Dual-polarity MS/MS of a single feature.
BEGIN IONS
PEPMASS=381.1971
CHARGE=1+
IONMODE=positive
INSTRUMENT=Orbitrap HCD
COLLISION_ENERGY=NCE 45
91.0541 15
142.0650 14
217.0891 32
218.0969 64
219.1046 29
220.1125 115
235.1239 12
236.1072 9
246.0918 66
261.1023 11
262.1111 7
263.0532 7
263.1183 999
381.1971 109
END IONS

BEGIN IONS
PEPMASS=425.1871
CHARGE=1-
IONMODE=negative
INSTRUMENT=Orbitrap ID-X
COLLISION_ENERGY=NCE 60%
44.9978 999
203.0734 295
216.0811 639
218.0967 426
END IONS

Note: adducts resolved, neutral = 380.1898 from 381.1971 as [M+H]+; 380.1889 from 425.1871 as [M+HCOO]-.
FORMULA: C26H24N2O
FRAGMENTS: from the [M+HCOO]- precursor, 218.0967 C16H12N-, 216.0811 C16H10N-, 203.0734 C15H9N-
CLASS: Phenylquinolines
SMILES: CCC(NC(=O)c1c(C)c(-c2ccccc2)nc2ccccc12)c1ccccc1
